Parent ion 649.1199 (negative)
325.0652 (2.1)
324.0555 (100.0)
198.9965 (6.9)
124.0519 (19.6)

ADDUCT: [2M-H]-
NEUTRAL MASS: 325.0629
FORMULA: C14H13ClFN3O3
FRAGMENTS: 324.0555 C14H12ClFN3O3-; 198.9965 C9H5ClFO2-; 124.0519 C5H6N3O-
SMILES: Cn1nccc1C(=O)NC(CC(=O)O)c1ccc(Cl)c(F)c1
INSTRUMENT: Bruker timsTOF Pro 2
COLLISION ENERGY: 40 eV
CCS: 240.4
